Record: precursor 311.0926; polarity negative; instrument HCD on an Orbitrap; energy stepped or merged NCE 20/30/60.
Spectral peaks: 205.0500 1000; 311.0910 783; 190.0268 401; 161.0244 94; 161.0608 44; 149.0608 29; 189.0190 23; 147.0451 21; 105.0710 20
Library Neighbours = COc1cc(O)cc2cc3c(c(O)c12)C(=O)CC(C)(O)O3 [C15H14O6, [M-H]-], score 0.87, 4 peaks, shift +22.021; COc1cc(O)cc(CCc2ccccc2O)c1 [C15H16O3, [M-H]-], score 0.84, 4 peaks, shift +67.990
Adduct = [M-H]-
Neutral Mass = 312.0998
Formula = C18H16O5
Fragments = 205.0500 C11H9O4-, 190.0268 C10H6O4-, 161.0244 C9H5O3-
Rdbe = 11
Smiles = COc1ccc(C2=CC(=O)OC2Cc2ccc(O)cc2)c(O)c1
Name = Puerol B
